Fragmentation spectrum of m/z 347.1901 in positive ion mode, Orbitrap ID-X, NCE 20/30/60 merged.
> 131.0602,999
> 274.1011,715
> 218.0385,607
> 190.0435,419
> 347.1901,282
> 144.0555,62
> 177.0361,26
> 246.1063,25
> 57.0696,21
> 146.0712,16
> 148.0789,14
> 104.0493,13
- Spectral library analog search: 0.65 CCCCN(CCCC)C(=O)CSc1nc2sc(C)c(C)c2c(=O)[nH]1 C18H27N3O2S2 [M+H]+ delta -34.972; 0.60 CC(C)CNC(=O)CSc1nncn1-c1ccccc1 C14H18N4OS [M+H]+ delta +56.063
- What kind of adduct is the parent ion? [M+H]+
- So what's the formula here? C18H26N4OS
- Give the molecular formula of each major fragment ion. 274.1011 C14H16N3OS+; 218.0385 C10H8N3OS+; 131.0602 C8H7N2+
- Notable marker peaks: 57.0696 = butyl cation
- SMILES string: CCCCNc1nc(SCC(=O)NC(C)CC)nc2ccccc12
